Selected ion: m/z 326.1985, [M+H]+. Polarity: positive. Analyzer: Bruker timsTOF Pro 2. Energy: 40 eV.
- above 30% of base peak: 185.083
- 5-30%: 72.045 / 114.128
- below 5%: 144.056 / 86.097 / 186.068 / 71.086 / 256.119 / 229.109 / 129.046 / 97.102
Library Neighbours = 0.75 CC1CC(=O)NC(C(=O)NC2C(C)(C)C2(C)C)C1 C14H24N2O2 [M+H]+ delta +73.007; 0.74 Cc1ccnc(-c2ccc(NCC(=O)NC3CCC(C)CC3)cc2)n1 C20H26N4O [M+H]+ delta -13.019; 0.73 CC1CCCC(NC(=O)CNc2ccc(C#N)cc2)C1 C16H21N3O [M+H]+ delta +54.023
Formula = C18H23N5O
Fragments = 185.083 C10H9N4+; 114.128 C7H16N+; 72.045 C3H6NO+
Smiles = CCC(C)(C)NC(=O)C(C)n1c(C)nnc1-c1cccc(C#N)c1
